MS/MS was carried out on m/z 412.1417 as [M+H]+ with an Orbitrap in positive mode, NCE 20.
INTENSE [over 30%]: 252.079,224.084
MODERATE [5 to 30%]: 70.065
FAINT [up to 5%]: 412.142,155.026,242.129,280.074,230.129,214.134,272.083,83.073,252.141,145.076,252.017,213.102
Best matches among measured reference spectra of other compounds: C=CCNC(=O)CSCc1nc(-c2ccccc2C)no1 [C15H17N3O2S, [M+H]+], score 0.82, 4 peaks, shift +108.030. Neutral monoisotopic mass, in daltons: 411.1350. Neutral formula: C22H22ClN3O3. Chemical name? 2-(4-CHLORO-2-METHYLPHENOXY)-1-{2-[3-(3-METHYLPHENYL)-1,2,4-OXADIAZOL-5-YL]PYRROLIDIN-1-YL}ETHAN-1-ONE. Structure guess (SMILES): C(=O)(COc1ccc(Cl)cc1C)N1CCCC1c1nc(-c2cccc(C)c2)no1.
